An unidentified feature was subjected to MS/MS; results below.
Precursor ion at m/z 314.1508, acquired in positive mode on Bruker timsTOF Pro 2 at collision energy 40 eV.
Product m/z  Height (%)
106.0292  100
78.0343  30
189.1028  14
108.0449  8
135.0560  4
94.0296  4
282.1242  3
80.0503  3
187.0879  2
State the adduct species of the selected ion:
[M+H]+
What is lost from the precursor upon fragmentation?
CH4O (methanol) to 282.1242
Q: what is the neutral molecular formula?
C17H19N3O3
Report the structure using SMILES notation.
COC(=O)c1cccn1C1CCN(C(=O)c2cccnc2)CC1
